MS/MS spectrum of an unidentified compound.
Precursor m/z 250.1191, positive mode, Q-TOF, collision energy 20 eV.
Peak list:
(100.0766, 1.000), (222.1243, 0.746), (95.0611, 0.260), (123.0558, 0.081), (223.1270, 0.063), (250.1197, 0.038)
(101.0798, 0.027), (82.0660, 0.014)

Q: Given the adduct [M+H-NH3]+, what is the neutral mass? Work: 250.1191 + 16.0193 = 266.1384 Da.
Accurate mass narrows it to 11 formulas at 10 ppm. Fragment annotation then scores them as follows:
C12H18N4O3 +1.8 ppm, 96%
C9H19FN4O4 -2.5 ppm, 92%
C10H23N2O4P -4.4 ppm, 46%
C7H19ClN8O +5.0 ppm, 92%
C11H23ClN2O3 -5.1 ppm, 46%
Selected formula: C12H18N4O3 (error +1.8 ppm, RDBE 6).
Assign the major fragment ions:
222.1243 C11H16N3O2+, loss of carbon monoxide (CO)
123.0558 C6H7N2O+, loss of C6H9NO2
100.0766 C5H10NO+, loss of C7H6N2O2; methylene-morpholinium
95.0611 C5H7N2+, loss of C7H9NO3
Fragmentation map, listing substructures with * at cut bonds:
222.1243 *C1C(C)OCCN1C(=O)Cc1cnn(C)c1
123.0558 *C(=O)Cc1cnn(C)c1
100.0766 *C1C(C)OCCN1*
95.0611 *Cc1cnn(C)c1
Candidate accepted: n1cc(CC(=O)N2CCOC(C)C2C(N)=O)cn1C, C12H18N4O3.
